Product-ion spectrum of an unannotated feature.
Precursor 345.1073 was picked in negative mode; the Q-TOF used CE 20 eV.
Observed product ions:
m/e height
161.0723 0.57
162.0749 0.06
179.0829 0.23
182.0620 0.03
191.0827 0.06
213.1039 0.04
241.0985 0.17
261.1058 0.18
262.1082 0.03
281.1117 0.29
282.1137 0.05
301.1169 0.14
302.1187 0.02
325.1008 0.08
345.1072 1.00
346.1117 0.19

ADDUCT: [M-H]-
FORMULA: C15H17F3N2O4
SMILES: CC(C)c1cc(C(=O)N2CC(C(=O)O)C(C(F)(F)F)C2)cc(O)n1
